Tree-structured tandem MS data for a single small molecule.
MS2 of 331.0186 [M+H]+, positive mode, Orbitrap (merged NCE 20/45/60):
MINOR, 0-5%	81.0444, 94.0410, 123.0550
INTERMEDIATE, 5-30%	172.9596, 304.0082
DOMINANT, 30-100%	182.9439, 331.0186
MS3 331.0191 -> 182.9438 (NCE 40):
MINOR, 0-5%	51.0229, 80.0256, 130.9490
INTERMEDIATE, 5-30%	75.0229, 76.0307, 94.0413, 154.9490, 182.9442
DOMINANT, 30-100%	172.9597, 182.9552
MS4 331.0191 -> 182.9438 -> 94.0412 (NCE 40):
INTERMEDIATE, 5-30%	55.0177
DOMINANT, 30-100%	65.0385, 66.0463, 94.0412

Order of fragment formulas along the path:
C14H12BrN4O+ -(C7H8N4)-> C7H4BrO+
Which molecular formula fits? C14H11BrN4O
Annotated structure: Cc1cc2ncc(NC(=O)c3cccc(Br)c3)cn2n1
